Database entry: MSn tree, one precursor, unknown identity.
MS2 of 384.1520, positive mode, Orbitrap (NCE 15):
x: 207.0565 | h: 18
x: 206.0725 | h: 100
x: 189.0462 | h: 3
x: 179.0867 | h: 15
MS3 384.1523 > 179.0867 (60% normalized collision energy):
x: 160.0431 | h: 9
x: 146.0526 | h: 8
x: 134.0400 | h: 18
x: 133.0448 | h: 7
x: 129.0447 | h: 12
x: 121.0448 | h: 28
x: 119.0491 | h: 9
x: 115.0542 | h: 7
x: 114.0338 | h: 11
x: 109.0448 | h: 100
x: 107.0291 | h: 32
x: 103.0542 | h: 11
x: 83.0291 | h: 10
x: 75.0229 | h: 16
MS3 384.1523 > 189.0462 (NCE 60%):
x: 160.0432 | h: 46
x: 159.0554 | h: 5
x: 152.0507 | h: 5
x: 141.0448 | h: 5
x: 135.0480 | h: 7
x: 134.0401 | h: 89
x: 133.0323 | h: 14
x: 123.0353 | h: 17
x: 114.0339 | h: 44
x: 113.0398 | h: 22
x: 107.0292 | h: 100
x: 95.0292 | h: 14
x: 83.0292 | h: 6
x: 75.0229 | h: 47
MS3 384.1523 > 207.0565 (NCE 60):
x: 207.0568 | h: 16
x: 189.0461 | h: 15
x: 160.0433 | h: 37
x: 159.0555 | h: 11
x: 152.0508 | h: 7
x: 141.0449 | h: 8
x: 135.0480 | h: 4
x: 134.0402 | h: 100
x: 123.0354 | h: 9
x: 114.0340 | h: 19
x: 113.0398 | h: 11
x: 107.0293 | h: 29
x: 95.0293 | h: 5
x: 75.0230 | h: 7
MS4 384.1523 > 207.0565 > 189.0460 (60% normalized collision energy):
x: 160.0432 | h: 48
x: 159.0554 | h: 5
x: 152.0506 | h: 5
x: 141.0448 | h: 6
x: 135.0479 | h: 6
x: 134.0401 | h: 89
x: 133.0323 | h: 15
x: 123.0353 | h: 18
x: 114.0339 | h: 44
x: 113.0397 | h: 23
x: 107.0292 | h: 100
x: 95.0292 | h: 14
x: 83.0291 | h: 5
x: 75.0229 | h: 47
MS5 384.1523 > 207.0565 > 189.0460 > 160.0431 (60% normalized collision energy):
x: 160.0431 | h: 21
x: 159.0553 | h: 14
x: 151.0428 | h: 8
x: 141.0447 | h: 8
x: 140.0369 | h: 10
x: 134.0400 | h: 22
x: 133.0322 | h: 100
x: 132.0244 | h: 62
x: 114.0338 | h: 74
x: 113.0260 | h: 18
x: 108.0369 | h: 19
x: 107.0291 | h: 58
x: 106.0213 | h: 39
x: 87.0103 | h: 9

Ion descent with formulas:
C21H20F2N3O2+ -(C10H8FN3O)-> C11H12FO+
C21H20F2N3O2+ -(C11H14FNO)-> C10H6FN2O+
1. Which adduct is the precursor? [M+H]+
2. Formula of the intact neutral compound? C21H19F2N3O2
3. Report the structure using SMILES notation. O=C(NC1(c2ccc(F)cc2)CCOCC1)c1ccn(-c2ccccc2F)n1
